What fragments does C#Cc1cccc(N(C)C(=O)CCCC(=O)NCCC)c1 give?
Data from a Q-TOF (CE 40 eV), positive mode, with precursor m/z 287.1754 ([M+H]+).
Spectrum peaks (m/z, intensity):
mass: 86.061,96.045,101.040,128.108,130.066,132.082,156.103,158.061,200.108
Intensity: 15,2,3,100,35,7,11,44,50
